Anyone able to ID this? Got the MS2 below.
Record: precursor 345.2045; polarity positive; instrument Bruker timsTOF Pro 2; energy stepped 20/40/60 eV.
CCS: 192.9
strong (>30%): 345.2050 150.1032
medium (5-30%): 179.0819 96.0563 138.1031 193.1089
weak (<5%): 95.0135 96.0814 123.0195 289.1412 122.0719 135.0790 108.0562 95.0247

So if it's [M+H]+, the molecule itself is 345.2045 - 1.0073 = 344.1972 Da.
37 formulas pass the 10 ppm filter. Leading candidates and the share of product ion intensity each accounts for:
C14H25FN6O3 0.0 ppm, 99%
C15H29N4O3P -1.5 ppm, 100%
C17H24N6O2 +3.3 ppm, 100%
C12H25ClN10 +5.8 ppm, 100%
Fragment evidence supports C17H24N6O2 and C12H25ClN10 equally; accepted formula C17H24N6O2 at +3.3 ppm with RDBE 9.
Top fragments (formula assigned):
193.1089 C9H13N4O+, loss of C8H12N2O
179.0819 C9H11N2O2+, loss of C8H14N4
150.1032 C8H12N3+, loss of C9H13N3O2
138.1031 C7H12N3+, loss of C10H13N3O2
96.0563 C4H6N3+, loss of C13H19N3O2
Q: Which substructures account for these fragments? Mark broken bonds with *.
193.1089 *C(=O)NCc1nnc2n1CCCCC2
179.0819 *C(=O)c1ccc(=O)n(CCCC)n1
150.1032 *Cc1nnc2n1CCCCC2
138.1031 *c1nnc2n1CCCCC2
Confirmed: CCCCn1nc(C(=O)NCc2nnc3n2CCCCC3)ccc1=O (C17H24N6O2).
